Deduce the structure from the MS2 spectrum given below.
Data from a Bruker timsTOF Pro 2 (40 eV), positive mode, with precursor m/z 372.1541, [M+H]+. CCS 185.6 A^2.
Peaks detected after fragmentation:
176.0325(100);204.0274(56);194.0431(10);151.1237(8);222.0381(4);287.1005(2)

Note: [M+H]+ assumed; M = 372.1541 - 1.0073 = 371.1468 Da.
Formula: C17H20F3N3O3, +3.1 ppm, RDBE 8 (one of 80 candidates at 10 ppm).
Interpreting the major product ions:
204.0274 C8H5F3NO2+, loss of C9H16N2O
176.0325 C7H5F3NO+, loss of C10H16N2O2
Parts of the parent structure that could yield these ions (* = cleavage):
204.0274 *C(=O)c1ccc(OCC(F)(F)F)cn1
176.0325 *c1ccc(OCC(F)(F)F)cn1
The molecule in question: N-cyclopropyl-1-[5-(2,2,2-trifluoroethoxy)pyridine-2-carbonyl]piperidine-3-carboxamide (C17H20F3N3O3), SMILES O=C(NC1CC1)C1CCCN(C(=O)c2ccc(OCC(F)(F)F)cn2)C1.
